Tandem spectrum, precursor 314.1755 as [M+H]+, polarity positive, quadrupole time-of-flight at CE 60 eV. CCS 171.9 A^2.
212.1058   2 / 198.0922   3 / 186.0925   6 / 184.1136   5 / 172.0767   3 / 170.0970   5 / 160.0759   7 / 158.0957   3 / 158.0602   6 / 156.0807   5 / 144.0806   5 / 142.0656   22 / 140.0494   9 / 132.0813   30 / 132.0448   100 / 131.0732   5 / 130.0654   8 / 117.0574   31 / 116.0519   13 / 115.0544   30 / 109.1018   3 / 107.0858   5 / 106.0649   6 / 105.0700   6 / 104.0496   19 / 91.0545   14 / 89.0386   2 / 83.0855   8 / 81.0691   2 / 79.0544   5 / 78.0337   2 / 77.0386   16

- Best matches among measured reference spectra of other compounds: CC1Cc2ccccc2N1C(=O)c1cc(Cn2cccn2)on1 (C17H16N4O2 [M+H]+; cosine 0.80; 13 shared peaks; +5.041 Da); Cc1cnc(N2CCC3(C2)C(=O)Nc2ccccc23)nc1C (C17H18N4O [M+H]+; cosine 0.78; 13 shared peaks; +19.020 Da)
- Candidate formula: C19H23NO3
- Ion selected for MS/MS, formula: C19H24NO3+
- Which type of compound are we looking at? Organoheterocyclic compounds / Quinolines and derivatives
- Elucidated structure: CC12CCC(C(=O)N3CCCc4ccccc43)(OC1=O)C2(C)C
- What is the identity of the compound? 4,7,7-trimethyl-1-(1,2,3,4-tetrahydroquinoline-1-carbonyl)-2-oxabicyclo[2.2.1]heptan-3-one
